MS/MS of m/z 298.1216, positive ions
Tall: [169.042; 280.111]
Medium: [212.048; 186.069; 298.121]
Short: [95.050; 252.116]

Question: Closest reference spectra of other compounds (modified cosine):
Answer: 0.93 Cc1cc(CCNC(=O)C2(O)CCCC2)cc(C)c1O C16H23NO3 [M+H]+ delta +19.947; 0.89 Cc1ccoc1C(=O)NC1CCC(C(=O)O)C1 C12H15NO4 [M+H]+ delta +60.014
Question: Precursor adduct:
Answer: [M+H]+
Question: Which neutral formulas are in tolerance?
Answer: C15H20ClNO3 (+3.9 ppm), C10H20FN3O4S (-5.2 ppm), C9H18F2N5O2P (-7.7 ppm), C8H17ClFN7O2 (+9.1 ppm); 31 CHNOPSFCl formulas within 10 ppm
Question: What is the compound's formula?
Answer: C15H20ClNO3
Question: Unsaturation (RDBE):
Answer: 6
Question: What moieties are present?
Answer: amide, alcohol, methoxy, benzene ring, aryl chloride
Question: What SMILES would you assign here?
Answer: COc1ccc(CCNC(=O)C2(O)CCCC2)c(Cl)c1
Question: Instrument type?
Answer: Bruker timsTOF Pro 2
Question: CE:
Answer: 20 eV
Question: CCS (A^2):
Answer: 165.7
